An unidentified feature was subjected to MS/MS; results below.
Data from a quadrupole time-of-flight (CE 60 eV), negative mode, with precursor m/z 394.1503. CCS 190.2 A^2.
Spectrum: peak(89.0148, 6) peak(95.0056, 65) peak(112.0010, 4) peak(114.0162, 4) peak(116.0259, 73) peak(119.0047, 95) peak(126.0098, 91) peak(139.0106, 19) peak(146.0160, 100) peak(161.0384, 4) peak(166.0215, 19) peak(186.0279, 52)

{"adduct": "[M-H]-", "formula": "C18H20F3N5O2", "groups": "amide; lactam; pyridine; trifluoromethyl", "smiles": "C1(N2CC(C(=O)NCc3nnc4ccc(C(F)(F)F)cn34)CC2=O)CCCC1"}
